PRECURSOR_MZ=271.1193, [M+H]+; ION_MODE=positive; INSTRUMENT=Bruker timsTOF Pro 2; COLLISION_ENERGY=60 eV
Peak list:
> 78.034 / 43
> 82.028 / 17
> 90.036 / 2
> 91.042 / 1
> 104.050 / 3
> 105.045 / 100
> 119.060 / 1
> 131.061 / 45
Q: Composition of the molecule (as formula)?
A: C14H14N4O2
Q: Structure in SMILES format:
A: Cc1noc(C)c1C(=O)NCc1cn2ccccc2n1
